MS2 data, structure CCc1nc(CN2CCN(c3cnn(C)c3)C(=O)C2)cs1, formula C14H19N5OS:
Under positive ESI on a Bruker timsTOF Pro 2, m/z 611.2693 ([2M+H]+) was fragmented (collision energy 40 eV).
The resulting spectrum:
high (over 30%): 278.1442 [C13H20N5S+], 306.1394 [C14H20N5OS+]
mid (5 to 30%): 126.0380 [C6H8NS+]
low (up to 5%): 165.1135 [C8H13N4+], 235.1010, 261.1167 [C13H17N4S+]
CCS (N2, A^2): 240.6
